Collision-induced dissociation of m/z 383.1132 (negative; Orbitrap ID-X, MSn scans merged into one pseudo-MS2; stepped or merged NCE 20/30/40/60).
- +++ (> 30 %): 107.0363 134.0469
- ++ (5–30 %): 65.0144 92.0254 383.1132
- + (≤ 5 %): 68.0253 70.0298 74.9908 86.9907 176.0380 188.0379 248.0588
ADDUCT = [M-H]-
FORMULA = C14H20N6O5S
FRAGMENTS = 134.0469 C5H4N5-
NP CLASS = Carbohydrates; Nucleosides; Purine nucleos(t)ides
SMILES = Nc1ncnc2c1ncn2C1OC(CSCCC(N)C(=O)O)C(O)C1O
NAME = S-adenosylhomocysteine
